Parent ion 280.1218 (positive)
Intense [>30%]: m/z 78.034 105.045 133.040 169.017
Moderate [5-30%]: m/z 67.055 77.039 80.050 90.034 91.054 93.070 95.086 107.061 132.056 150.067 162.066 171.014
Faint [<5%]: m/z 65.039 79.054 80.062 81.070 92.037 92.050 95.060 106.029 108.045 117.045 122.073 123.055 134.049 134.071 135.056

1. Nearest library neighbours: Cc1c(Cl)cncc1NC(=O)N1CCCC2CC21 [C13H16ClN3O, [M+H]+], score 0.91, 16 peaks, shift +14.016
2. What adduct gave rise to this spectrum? [M+H]+
3. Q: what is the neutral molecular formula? C14H18ClN3O
4. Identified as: rac-(1R,6R)-N-(5-chloro-4-methylpyridin-3-yl)-7-azabicyclo[4.2.0]octane-7-carboxamide
5. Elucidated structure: Cc1c(Cl)cncc1NC(=O)N1CC2CCCCC21
6. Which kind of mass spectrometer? Bruker timsTOF Pro 2
7. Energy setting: 60 eV
8. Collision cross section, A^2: 168.1
